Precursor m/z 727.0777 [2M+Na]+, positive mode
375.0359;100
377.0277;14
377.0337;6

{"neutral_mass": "352.0453", "formula": "C17H12N4OS2", "instrument": "Bruker timsTOF Pro 2", "collision_energy": "40 eV", "ccs": "273.6"}
